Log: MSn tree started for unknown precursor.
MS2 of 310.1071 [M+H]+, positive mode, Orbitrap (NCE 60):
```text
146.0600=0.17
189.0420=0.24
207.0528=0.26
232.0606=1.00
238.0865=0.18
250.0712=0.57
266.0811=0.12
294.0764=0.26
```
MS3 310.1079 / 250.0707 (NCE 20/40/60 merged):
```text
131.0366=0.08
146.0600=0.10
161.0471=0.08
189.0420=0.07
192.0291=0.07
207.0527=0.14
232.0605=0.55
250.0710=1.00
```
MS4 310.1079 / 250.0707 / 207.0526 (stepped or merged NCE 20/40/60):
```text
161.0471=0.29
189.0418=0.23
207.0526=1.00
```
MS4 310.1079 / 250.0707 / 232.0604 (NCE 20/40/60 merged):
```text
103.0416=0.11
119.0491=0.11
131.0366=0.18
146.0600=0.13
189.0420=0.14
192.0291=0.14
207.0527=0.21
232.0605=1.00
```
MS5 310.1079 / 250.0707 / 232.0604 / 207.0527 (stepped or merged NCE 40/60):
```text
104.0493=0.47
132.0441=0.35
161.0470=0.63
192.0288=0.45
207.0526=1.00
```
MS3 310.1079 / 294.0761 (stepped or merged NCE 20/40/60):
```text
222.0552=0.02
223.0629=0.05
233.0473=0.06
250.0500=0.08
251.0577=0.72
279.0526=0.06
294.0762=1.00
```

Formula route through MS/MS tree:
C18H16NO4+, minus CH4 gives C17H12NO4+
- Proposed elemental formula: C18H15NO4
- Structure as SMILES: COc1cc(OC)c2c(=O)c(C(=O)c3ccccc3)c[nH]c2c1
